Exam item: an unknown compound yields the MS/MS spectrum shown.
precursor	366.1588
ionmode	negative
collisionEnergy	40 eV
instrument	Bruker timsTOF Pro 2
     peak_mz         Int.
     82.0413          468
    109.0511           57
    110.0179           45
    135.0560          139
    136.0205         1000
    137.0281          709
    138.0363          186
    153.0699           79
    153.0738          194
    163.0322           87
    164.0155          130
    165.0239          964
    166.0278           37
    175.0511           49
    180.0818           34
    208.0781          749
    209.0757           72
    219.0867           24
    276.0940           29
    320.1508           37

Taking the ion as [M+HCOO]-, the neutral mass is 366.1588 - 44.9982 = 321.1606 Da.
Mass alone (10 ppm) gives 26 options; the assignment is C15H20FN5O2, error +1.5 ppm, RDBE 8.
Observed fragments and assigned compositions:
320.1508 C15H19FN5O2-, loss of formic acid from the adduct (CH2O2)
208.0781 C11H11FNO2-, loss of C5H10N4O2
175.0511 C9H7N2O2-, loss of C7H14FN3O2
164.0155 C8H3FNO2-, loss of C8H18N4O2
163.0322 C8H4FN2O-, loss of C8H17N3O3
153.0738 C9H10FO-, loss of C7H11N5O3
138.0363 C7H5FNO-, loss of C9H16N4O3
136.0205 C7H3FNO-, loss of C9H18N4O3
82.0413 C3H4N3-, loss of C13H17FN2O4
Substructures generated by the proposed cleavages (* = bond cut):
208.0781 *C(=O)NCc1ccc(OC(C)C)c(F)c1
164.0155 *Oc1ccc(CNC(*)=O)cc1F
163.0322 *NC(=O)NCc1ccc(*)c(F)c1
153.0738 *c1ccc(OC(C)C)c(F)c1
Final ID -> CC(C)Oc1ccc(CNC(=O)NCc2ncnn2C)cc1F | C15H20FN5O2
